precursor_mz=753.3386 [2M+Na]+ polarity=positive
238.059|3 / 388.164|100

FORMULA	C21H23N3O3
PRECURSOR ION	C42H46N6NaO6+
FRAGMENTS	388.164 C21H23N3NaO3+
SMILES	CC(C)(C)c1ccc(OCCNC(=O)c2cnc3ccccn3c2=O)cc1
INSTRUMENT	Bruker timsTOF Pro 2
COLLISION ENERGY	60 eV
CCS	277.4
